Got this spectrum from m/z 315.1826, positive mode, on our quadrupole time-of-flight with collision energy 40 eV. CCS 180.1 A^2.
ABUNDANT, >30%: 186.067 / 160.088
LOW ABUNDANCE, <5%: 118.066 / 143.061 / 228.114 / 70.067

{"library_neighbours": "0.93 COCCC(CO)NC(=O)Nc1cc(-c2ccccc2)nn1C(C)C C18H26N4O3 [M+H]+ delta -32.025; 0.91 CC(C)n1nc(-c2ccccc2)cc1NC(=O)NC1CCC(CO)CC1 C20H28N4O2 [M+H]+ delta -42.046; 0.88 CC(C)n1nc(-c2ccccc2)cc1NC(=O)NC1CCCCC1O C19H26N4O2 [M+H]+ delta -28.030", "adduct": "[M+H]+", "formula": "C17H22N4O2", "fragments": "186.067 C10H8N3O+; 160.088 C9H10N3+; 143.061 C9H7N2+", "smiles": "CC(C)n1nc(-c2ccccc2)cc1NC(=O)NC1(CO)CC1", "name": "3-[1-(hydroxymethyl)cyclopropyl]-1-[3-phenyl-1-(propan-2-yl)-1H-pyrazol-5-yl]urea"}
